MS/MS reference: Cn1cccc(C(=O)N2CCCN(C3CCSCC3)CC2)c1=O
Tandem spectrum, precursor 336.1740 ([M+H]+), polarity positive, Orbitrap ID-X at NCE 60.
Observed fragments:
**minor, <5%** 58.9947 165.0659 179.0818
**moderate, 5-30%** 101.0417 193.0974 248.1187
**major, >30%** 136.0392
